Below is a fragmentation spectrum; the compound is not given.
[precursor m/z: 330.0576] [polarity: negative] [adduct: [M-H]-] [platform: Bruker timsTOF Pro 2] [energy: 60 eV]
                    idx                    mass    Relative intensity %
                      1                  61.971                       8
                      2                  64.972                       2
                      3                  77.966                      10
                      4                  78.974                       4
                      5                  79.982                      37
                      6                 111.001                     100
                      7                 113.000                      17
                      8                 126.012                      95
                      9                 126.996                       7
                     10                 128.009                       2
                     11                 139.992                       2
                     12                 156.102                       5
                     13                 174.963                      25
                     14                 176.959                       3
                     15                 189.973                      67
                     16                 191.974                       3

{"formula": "C14H18ClNO4S", "name": "4-[(4-chlorobenzenesulfonamido)methyl]cyclohexane-1-carboxylic acid", "smiles": "O=C(O)C1CCC(CNS(=O)(=O)c2ccc(Cl)cc2)CC1"}
